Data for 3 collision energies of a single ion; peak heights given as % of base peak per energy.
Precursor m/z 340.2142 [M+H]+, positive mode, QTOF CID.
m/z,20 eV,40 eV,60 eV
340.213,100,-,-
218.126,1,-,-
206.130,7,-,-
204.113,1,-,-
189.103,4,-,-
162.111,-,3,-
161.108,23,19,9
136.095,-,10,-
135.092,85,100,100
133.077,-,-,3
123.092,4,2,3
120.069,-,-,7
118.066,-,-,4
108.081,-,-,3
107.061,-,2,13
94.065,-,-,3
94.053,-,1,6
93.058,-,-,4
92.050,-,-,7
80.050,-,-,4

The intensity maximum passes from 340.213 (C19H26N5O+) at low energy to 135.092 (C8H11N2+) at high energy.
Fragments: 161.108 C10H13N2+, 135.092 C8H11N2+, 107.061 C6H7N2+
Formula: C19H25N5O
Smiles: O=C(NCc1cnc2n1CCCC2)C1CCCN1Cc1ccccn1
